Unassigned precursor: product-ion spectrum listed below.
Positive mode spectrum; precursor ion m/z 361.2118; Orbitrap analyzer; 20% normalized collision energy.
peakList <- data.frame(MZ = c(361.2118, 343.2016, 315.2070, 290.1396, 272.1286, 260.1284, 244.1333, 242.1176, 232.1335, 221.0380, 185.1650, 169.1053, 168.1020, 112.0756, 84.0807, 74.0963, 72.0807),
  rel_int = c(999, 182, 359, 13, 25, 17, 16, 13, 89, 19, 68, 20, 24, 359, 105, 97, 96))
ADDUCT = [M+H]+
NEUTRAL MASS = 360.2049
PRECURSOR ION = C20H29N2O4+
FRAGMENTS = 343.2016 C20H27N2O3+, 315.2070 C19H27N2O2+, 232.1335 C14H18NO2+, 185.1650 C10H21N2O+, 112.0756 C6H10NO+, 84.0807 C5H10N+, 74.0963 C4H12N+, 72.0807 C4H10N+
NEUTRAL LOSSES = H2O (water) to 343.2016, CH2O2 (formic acid (or H2O + CO)) to 315.2070
DIAGNOSTIC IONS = 84.0807 = tetrahydropyridinium (piperidine type)
FORMULA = C20H28N2O4
RDBE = 8
GROUPS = carboxylic acid, amide, benzene ring, piperidine
SMILES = c1(CCC(=O)N2CCC(C(=O)N(C)C(C)C)CC2)ccc(C(=O)O)cc1
